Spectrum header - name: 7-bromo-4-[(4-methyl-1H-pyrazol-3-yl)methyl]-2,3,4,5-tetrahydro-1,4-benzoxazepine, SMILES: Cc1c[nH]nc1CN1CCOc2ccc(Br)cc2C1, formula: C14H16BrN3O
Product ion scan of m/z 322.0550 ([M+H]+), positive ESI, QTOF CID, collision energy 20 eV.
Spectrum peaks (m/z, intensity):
- above 30% of base peak: 95.061 [C5H7N2+], 228.002 [C9H11BrNO+], 322.056 [C14H17BrN3O+]
- below 5%: 138.102 [C7H12N3+]
